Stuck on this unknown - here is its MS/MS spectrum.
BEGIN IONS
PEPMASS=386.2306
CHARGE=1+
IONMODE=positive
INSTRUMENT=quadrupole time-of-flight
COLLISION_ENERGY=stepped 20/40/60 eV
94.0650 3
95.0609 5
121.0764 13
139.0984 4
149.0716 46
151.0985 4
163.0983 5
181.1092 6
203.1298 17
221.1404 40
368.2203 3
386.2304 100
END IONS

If [M+H]+ is correct, the neutral compound is 386.2306 - 1.0073 = 385.2233 Da.
Accurate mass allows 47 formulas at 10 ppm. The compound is C19H27N7O2 (+1.8 ppm, 10 rings plus double bonds).
Fragment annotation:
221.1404 C11H17N4O+, loss of C8H11N3O
203.1298 C11H15N4+, loss of C8H13N3O2
181.1092 C8H13N4O+, loss of C11H15N3O
163.0983 C8H11N4+, loss of C11H17N3O2
149.0716 C8H9N2O+, loss of C11H19N5O
121.0764 C7H9N2+, loss of C12H19N5O2
95.0609 C5H7N2+, loss of C14H21N5O2
Explained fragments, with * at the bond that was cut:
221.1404 *CC1CC(O)CN1c1cc(N(C)C)ncn1
203.1298 *CC1CC(*)CN1c1cc(N(C)C)ncn1
181.1092 *C(O)CN(*)c1cc(N(C)C)ncn1
149.0716 *C(=O)C1CC(n2cccn2)C1
Result: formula C19H27N7O2, SMILES C1(O)CC(CNC(=O)C2CC(n3cccn3)C2)N(c2cc(N(C)C)ncn2)C1
